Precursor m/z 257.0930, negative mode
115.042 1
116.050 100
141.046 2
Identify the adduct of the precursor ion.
[M-H]-
Formula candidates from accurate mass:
C14H14N2O3 (-0.6 ppm), C7H14N8OS (-3.3 ppm), C7H11FN8O2 (+5.3 ppm), C10H10N8O (+9.8 ppm); 24 CHNOPSFCl formulas within 10 ppm
Best-fit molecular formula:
C14H14N2O3
Key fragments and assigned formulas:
116.050 C8H6N-
Assigned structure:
O=C(NC1(C(=O)O)CCC1)c1cc2ccccc2[nH]1
What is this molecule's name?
1-(1H-indole-2-amido)cyclobutane-1-carboxylic acid
Instrument:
Bruker timsTOF Pro 2
Energy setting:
60 eV
CCS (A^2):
160.4
